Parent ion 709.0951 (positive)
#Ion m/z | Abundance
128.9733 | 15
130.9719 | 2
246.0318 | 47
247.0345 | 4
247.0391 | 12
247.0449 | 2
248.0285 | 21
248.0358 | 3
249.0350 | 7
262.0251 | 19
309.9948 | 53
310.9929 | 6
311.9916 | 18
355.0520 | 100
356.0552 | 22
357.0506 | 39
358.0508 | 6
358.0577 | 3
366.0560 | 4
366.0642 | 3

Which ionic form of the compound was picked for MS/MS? [2M+H]+
Molecular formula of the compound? C15H15ClN2O4S
Give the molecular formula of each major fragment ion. 246.0318 C13H9ClNO2+
Which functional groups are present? amide, sulfonamide, benzene ring, furan, aryl chloride
Best-matching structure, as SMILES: O=S(=O)(c1ccc2c(c1)CCN2C(=O)c1ccc(Cl)o1)N(C)C
MS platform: Bruker timsTOF Pro 2
CE: 20/40/60 eV combined
CCS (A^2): 243.3
